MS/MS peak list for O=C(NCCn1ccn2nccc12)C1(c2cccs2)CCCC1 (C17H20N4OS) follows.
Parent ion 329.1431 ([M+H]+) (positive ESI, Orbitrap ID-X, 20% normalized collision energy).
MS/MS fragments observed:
mz,intensity,formula
108.056,29,C5H6N3+
151.058,11,C9H11S+
151.098,6,C7H11N4+
222.095,100,C12H16NOS+
329.143,73,C17H21N4OS+
